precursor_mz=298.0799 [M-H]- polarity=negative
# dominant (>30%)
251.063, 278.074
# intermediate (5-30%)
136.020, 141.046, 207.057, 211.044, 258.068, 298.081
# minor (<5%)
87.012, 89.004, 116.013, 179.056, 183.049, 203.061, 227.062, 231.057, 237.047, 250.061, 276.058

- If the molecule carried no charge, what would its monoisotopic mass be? 299.0870
- Which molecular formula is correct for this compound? C16H11F2N3O
- Formula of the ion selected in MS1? C16H10F2N3O-
- What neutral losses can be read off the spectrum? FH (hydrogen fluoride) to 278.074
- Annotated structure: O=C(Nc1ccc(F)cc1F)c1cccc(-n2cccn2)c1
- Which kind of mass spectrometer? Bruker timsTOF Pro 2
- Collision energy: stepped 20/40/60 eV
- CCS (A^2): 167.5
